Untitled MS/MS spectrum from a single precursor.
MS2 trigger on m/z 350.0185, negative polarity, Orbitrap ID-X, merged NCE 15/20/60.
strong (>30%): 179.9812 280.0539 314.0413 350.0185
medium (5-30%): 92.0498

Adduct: [M+Cl]-
Fragments: 314.0413 C15H12N3OS2-; 92.0498 C6H6N-
Formula: C15H13N3OS2
Smiles: O=C(CSCc1ccc2nsnc2c1)Nc1ccccc1
